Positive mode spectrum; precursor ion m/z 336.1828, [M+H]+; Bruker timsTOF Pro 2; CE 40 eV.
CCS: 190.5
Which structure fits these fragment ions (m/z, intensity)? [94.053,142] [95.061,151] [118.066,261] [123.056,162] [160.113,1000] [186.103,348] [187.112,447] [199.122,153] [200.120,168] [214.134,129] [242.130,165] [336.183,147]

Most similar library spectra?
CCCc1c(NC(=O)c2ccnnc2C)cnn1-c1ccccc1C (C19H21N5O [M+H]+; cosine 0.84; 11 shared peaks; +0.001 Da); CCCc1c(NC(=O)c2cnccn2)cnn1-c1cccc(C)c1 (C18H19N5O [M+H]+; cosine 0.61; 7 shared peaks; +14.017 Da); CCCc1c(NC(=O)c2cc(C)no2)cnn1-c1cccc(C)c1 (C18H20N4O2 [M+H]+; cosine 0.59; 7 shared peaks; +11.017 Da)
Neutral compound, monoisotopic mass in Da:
335.1746
Formulas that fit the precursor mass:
C16H30FNOS2 (+0.7 ppm), C19H21N5O (+2.7 ppm), C11H25F4N5S (-3.4 ppm), C14H27FN3O3P (-5.6 ppm), C15H27ClFN3O2 (-6.1 ppm); 26 CHNOPSFCl formulas within 10 ppm
Write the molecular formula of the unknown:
C19H21N5O
Assign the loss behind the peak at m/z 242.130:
C5H6N2
Does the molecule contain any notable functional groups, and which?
amide, benzene ring, pyrazole
Proposed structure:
CCCc1c(NC(=O)c2cnnc(C)c2)cnn1-c1ccc(C)cc1
